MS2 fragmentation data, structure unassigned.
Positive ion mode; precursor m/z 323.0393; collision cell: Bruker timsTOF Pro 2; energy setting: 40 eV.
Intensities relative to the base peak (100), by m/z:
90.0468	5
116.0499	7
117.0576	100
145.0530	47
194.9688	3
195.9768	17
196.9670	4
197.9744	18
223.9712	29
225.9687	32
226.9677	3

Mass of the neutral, [M+H]+ basis: 323.0393 - 1.0073 = 322.0320 Da
The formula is C14H15BrN2O2 (+1.0 ppm, RDBE 8).
Can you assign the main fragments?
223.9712 C9H7BrNO+, loss of C5H9NO
195.9768 C8H7BrN+, loss of C6H9NO2
145.0530 C9H7NO+, loss of C5H9BrNO
117.0576 C8H7N+, loss of C6H9BrNO2
116.0499 C8H6N+, loss of C6H10BrNO2
The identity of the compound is O=C(NC1C2COCC21)c1cc(Br)cnc1C1CC1, formula C14H15BrN2O2.
